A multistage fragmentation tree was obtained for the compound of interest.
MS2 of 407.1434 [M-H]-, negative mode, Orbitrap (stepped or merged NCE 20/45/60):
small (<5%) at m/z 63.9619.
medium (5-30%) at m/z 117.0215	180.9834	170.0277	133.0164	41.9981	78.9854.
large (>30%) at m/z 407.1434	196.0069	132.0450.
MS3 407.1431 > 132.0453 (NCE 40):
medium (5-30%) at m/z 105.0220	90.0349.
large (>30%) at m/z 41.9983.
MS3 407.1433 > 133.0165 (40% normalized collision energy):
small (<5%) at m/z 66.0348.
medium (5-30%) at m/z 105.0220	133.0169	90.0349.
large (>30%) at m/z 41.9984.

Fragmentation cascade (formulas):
C23H23N2O3S- -(C15H17NO2S)-> C8H6NO-
FORMULA: C23H24N2O3S
SMILES: CS(=O)(=O)c1cccc(NC(=O)N2CCC(c3cccc4ccccc34)CC2)c1
